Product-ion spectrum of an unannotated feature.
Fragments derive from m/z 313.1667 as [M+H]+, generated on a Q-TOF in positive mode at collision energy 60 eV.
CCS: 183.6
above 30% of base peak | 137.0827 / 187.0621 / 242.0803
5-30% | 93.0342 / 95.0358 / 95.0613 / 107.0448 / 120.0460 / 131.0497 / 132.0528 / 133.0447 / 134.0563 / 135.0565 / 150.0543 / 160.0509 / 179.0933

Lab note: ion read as [M+H]+, so M = 313.1667 - 1.0073 = 312.1594 Da.
Accurate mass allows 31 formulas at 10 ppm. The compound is C17H20N4O2 (+2.6 ppm, 10 rings plus double bonds).
Can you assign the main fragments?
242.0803 C12H10N4O2+, loss of C5H11
179.0933 C8H11N4O+, loss of C9H10O
160.0509 C8H6N3O+, loss of C9H15NO
137.0827 C6H9N4+, loss of C11H12O2
131.0497 C9H7O+, loss of C8H14N4O
Annotation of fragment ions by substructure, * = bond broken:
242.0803 *Cc1cc(Oc2ccc(O*)cc2)n2ncnc2n1
179.0933 *Oc1cc(CCC)nc2ncnn12
Spectrum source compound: CCCc1cc(Oc2ccc(OC(C)C)cc2)n2ncnc2n1, C17H20N4O2.
